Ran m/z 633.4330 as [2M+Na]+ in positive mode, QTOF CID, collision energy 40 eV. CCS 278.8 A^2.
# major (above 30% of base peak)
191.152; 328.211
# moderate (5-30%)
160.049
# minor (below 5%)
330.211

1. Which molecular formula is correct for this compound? C16H27N5O
2. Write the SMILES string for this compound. C1CCCCN1CC1CCN(C(=O)Nc2cc(C)n(C)n2)C1
